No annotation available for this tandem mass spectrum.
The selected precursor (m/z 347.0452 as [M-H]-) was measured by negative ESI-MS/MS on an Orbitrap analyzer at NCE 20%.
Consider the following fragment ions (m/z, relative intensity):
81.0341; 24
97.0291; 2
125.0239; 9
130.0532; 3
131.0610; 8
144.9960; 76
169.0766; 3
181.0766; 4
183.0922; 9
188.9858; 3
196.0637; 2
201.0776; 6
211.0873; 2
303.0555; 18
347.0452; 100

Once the [M-H]- adduct is accounted for, M = 347.0452 + 1.0073 = 348.0525 Da.
With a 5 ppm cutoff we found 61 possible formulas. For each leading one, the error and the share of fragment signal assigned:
C12H14F2N4O2S2 -0.4 ppm, 88%
C14H12N4O5S -1.0 ppm, 100%
C13H18FN2O2PS2 -1.9 ppm, 90%
m/z 125.0239 fits C14H12N4O5S (as C6H5O3-) and rules out C13H18FN2O2PS2.
With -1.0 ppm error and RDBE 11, C14H12N4O5S fits the fragments better than the alternatives.
Which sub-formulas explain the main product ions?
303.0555 C13H11N4O3S-, loss of carbon dioxide (CO2)
188.9858 C6H5O5S-, loss of C8H6N4
144.9960 C5H5O3S-, loss of C9H6N4O2
125.0239 C6H5O3-, loss of C8H6N4O2S
81.0341 C5H5O-, loss of C9H6N4O4S
Best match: Cc1oc(C(=O)O)cc1S(=O)(=O)Nc1ccccc1-n1ccnn1 [C14H12N4O5S]
Isomers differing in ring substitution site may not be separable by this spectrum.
